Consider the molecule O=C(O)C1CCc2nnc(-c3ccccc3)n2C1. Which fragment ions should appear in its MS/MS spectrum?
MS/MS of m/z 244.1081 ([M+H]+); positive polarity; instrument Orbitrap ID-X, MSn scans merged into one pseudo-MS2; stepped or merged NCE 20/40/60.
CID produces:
51.023 19
56.037 3
67.054 4
68.049 3
77.038 12
78.034 5
95.049 22
95.060 10
96.044 19
104.049 60
105.045 4
159.079 33
176.082 5
198.102 46
200.118 5
244.108 100
